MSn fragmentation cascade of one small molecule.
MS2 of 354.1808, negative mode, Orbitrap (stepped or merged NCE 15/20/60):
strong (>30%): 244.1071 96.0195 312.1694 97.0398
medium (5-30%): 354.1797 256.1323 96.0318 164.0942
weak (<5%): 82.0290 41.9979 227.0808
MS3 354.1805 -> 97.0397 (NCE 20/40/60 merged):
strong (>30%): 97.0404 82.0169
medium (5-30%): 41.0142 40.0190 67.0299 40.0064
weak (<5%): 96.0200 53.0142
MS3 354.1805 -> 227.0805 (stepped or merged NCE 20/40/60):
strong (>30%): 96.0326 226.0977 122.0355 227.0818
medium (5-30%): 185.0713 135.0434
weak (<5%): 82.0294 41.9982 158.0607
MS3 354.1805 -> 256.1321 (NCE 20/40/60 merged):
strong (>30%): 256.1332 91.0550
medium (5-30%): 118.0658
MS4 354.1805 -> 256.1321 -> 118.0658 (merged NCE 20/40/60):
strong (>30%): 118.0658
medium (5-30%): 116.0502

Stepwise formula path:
C20H24N3O3- -(C16H19NO2)-> C4H5N2O-
Ion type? [M-H]-. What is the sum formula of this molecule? C20H25N3O3. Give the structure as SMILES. Cc1cc(NC(=O)C(Cc2ccccc2)NC(=O)C2CCCCC2)no1.
